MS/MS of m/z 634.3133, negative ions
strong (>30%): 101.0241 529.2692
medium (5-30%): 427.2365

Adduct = [M+HCOO]-
Formula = C34H43N3O6
Smiles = CC(=O)NC1CC(=O)C23C(=O)NC(Cc4c[nH]c5ccccc45)C2C(C)=C(C)C(O)C3C=CCC(C)C=C(C)C(O)C1O
Instrument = Orbitrap ID-X
Collision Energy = NCE 20%
